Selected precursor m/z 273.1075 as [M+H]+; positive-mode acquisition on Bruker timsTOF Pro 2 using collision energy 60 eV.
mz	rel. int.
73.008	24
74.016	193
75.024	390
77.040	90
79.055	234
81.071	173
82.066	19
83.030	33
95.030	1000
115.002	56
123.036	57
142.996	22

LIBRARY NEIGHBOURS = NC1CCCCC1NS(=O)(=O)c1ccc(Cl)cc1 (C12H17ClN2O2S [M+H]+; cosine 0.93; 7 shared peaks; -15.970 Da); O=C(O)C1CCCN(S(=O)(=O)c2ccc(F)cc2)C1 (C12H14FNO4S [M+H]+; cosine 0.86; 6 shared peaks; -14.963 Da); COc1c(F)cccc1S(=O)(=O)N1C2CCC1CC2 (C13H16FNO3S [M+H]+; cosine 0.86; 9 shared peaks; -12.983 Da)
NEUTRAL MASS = 272.0995
FORMULA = C12H17FN2O2S
RDBE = 5
SMILES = NCC1CCCC1NS(=O)(=O)c1ccccc1F
